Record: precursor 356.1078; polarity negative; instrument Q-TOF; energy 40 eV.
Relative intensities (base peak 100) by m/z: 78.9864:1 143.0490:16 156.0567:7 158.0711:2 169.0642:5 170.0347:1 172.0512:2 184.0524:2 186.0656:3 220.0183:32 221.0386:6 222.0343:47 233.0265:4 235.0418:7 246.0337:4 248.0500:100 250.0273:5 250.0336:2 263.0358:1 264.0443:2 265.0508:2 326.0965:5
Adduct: [M-H]-
Candidate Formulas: C18H19N3O3S (+1.0 ppm), C12H21ClF5NO3 (+5.8 ppm), C11H21F5NO4P (+6.3 ppm); 85 CHNOPSFCl formulas within 10 ppm
Formula: C18H19N3O3S
Fragments: 326.0965 C17H16N3O2S-, 248.0500 C11H10N3O2S-, 246.0337 C11H8N3O2S-, 222.0343 C9H8N3O2S-, 221.0386 C10H9N2O2S-, 220.0183 C9H6N3O2S-, 156.0567 C9H6N3-
Neutral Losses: CH2O (formaldehyde) to 326.0965
Smiles: CS(=O)(=O)c1ccc2ncnc(NC(CO)Cc3ccccc3)c2c1
Name: (2S)-2-[(6-methanesulfonylquinazolin-4-yl)amino]-3-phenylpropan-1-ol
